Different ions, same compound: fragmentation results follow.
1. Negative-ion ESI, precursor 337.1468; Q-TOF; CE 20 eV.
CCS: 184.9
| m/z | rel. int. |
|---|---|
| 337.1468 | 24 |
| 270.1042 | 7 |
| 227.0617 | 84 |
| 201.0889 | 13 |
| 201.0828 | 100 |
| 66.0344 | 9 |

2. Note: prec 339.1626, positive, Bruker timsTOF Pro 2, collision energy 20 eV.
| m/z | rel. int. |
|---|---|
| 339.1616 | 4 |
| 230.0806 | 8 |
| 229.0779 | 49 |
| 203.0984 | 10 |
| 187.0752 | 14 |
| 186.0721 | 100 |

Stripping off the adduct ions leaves 338.1541 from 337.1468 as [M-H]-; 338.1553 from 339.1626 as [M+H]+.
{"formula": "C19H19FN4O", "fragments": "from the [M-H]- precursor, 201.0828 C12H10FN2-, 66.0344 C4H4N-", "smiles": "O=C(NCCn1cccc1)NC(c1ccc(F)cc1)c1ccccn1"}
